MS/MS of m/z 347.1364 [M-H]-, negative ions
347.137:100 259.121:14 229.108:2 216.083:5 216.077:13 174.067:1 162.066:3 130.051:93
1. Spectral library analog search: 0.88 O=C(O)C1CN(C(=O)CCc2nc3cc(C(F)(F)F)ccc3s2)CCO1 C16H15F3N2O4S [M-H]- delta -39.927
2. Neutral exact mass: 348.1434
3. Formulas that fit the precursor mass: C16H26ClFN2OS (-0.5 ppm), C16H20N4O5 (+0.9 ppm), C11H24Cl2F2N6 (+8.4 ppm), C12H24N6O2S2 (+9.9 ppm); 69 CHNOPSFCl formulas within 10 ppm
4. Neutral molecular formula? C16H20N4O5
5. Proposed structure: Cc1nc2cc(O)nn2c(C)c1CCC(=O)N1CCOC(C(=O)O)C1
6. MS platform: Bruker timsTOF Pro 2
7. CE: 20/40/60 eV combined
8. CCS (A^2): 182.9
